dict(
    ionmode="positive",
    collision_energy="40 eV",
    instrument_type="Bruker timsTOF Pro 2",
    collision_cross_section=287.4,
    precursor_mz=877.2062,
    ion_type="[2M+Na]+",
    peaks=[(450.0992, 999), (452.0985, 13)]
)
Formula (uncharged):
C22H21NO6S
